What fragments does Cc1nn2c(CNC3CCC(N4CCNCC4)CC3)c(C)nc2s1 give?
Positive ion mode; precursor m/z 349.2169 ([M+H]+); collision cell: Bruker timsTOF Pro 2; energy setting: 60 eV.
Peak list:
**LARGE** 166.0441 [C7H8N3S+]
**MEDIUM** 83.9911; 125.0178
CCS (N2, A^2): 267.8
